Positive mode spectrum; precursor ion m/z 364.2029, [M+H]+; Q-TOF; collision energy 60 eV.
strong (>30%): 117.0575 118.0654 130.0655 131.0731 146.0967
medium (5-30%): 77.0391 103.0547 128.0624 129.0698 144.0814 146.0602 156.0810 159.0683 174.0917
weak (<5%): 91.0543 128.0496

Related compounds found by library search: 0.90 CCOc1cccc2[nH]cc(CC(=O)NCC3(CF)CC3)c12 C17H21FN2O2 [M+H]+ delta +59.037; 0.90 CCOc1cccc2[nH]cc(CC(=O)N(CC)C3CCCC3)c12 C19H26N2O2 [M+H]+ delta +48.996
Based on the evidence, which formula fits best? C22H25N3O2
Identify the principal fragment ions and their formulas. 174.0917 C11H12NO+; 159.0683 C10H9NO+; 146.0967 C10H12N+; 144.0814 C10H10N+; 131.0731 C9H9N+; 130.0655 C9H8N+; 118.0654 C8H8N+; 117.0575 C8H7N+
Best-matching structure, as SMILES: O(CC)c1cccc2[nH]cc(CC(=O)NCC3(c4ccccn4)CCC3)c12
